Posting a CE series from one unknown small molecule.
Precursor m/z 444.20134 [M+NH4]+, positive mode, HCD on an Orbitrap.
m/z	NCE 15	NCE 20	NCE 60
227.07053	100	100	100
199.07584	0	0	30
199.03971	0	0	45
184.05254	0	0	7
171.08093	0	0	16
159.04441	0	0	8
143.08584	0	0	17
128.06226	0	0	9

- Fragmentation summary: 227.07053 C14H11O3+, 199.07584 C13H11O2+, 171.08093 C12H11O+
- what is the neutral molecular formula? C24H26O7
- Which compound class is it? Furanocoumarins
- Name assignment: 3'-Angeloyloxy-4'-senecioyloxy-2',3'-dihydrooroselol
- Canonical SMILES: CC=C(C)C(=O)OC1c2c(ccc3ccc(=O)oc23)OC1C(C)(C)OC(=O)C=C(C)C
